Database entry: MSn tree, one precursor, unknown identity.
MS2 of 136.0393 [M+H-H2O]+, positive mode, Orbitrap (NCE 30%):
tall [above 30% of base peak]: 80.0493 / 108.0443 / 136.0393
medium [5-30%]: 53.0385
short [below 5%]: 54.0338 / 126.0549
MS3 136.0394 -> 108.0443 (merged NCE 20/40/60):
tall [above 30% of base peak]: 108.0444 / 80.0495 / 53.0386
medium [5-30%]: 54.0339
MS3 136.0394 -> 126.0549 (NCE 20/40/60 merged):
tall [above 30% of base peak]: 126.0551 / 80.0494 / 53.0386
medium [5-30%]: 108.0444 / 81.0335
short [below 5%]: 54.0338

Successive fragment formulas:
C7H6NO2+ -(CO)-> C6H6NO+
What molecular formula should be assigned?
C7H7NO3
Which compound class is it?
Benzenoids > Benzene and substituted derivatives > Benzoic acids and derivatives
What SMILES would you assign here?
O=C(O)c1cccc(O)c1N
Which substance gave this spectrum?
2-Amino-3-hydroxybenzoic acid
